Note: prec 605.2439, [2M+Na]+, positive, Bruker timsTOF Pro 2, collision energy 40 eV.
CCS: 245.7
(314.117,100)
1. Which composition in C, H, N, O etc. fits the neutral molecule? C16H18FNO3
2. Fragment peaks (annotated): 314.117 C16H18FNNaO3+
3. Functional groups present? carboxylic acid; amide; benzene ring; pyrrolidine; aryl fluoride
4. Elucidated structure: c1c(F)cccc1C(=O)N1C(C(=O)O)CC2CCCCC21
